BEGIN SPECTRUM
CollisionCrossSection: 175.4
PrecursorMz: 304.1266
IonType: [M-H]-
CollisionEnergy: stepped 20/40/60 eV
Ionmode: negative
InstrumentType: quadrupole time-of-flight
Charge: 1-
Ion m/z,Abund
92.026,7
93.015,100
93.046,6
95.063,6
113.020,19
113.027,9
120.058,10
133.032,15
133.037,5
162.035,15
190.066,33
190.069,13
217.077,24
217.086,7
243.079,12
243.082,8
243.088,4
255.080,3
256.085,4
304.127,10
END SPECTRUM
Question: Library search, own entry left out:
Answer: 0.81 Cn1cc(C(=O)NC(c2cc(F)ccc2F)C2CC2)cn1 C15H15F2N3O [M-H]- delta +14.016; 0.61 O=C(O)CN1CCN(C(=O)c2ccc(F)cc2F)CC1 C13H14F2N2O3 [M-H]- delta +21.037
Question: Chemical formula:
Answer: C16H17F2N3O
Question: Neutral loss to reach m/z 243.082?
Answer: C3H6F
Question: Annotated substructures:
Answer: amide; benzene ring; pyrazole; aryl fluoride
Question: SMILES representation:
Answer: CCn1cc(C(=O)NC(c2cc(F)ccc2F)C2CC2)cn1
